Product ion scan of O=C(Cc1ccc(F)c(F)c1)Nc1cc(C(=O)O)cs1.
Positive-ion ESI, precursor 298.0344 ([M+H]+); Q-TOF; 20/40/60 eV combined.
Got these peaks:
dominant (over 30%)	127.036; 144.012
intermediate (5 to 30%)	67.042; 98.990; 100.022; 101.021; 107.030; 126.001
Ion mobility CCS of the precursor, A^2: 169.4
